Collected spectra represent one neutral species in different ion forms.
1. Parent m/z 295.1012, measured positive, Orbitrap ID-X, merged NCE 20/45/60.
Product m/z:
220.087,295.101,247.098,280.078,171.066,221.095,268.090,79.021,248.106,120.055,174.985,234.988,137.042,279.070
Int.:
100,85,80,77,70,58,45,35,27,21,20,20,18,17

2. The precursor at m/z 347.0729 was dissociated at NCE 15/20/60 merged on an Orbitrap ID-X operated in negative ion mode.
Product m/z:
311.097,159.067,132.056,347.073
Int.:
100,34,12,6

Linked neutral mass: 312.1045 from 295.1012 as [M+H-H2O]+; 312.1035 from 347.0729 as [M+Cl]-
Question: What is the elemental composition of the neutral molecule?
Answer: C16H16N4OS
Question: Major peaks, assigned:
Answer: from the [M+H-H2O]+ precursor, 280.078 C15H12N4S+, 248.106 C15H12N4+, 247.098 C15H11N4+, 171.066 C9H7N4+, 137.042 C8H9S+
Question: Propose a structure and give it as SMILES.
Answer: CSc1ccc(C(O)CNc2ncnc3ncccc23)cc1
